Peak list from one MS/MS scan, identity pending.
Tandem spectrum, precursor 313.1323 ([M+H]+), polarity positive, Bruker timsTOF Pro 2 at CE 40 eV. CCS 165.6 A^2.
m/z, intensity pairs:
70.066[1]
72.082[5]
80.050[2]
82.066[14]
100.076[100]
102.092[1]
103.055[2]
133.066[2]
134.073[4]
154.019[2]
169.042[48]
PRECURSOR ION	C15H22ClN2O3+
FORMULA	C15H21ClN2O3
RDBE	6
SMILES	COc1ccc(CCNC(=O)C2NCCOC2C)c(Cl)c1
